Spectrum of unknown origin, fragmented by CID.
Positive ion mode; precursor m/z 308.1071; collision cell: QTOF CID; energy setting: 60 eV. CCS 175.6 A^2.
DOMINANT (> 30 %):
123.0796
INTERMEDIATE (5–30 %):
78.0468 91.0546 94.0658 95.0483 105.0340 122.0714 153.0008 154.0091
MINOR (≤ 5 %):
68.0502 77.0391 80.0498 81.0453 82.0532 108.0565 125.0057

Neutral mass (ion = [M+H]+): 308.1071 - 1.0073 = 307.0998 Da.
Taking C14H17N3O3S from the 45 candidates at 10 ppm (+2.5 ppm error, RDBE 8).
Observed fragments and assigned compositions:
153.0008 C7H5O2S+, loss of C7H13N3O
123.0796 C8H11O+, loss of C6H7N3O2S
122.0714 C6H8N3+, loss of C8H10O3S
105.0340 C7H5O+, loss of C7H13N3O2S
78.0468 C6H6+, loss of C8H12N3O3S
Proposed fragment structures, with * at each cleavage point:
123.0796 *c1ccc(COC)cc1
122.0714 *Cc1nc(C2CC2)n[nH]1
105.0340 *OCc1ccc(*)cc1
78.0468 *c1ccc(*)cc1
Best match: 3-cyclopropyl-5-{[4-(methoxymethyl)benzenesulfonyl]methyl}-1H-1,2,4-triazole (C14H17N3O3S), SMILES COCc1ccc(S(=O)(=O)Cc2nc(C3CC3)n[nH]2)cc1
